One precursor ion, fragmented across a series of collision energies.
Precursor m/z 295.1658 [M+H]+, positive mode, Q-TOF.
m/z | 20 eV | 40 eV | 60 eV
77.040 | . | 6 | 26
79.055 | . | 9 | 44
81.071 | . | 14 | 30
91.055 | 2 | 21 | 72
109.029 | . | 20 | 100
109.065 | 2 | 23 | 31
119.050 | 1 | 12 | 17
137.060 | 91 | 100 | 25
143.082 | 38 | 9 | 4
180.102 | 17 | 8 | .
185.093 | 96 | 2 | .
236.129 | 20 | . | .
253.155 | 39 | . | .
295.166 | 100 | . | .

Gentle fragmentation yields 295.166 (C15H23N2O4+) as the main ion, while stronger fragmentation makes 109.029 (C6H5O2+) the main ion.
Fragments	253.155 C13H21N2O3+, 236.129 C13H18NO3+, 185.093 C8H13N2O3+, 180.102 C10H14NO2+, 143.082 C6H11N2O2+, 137.060 C8H9O2+, 119.050 C8H7O+, 109.065 C7H9O+
Formula	C15H22N2O4
Smiles	CC(=O)NCC1CN(C(=O)c2occc2C(C)C)CCO1
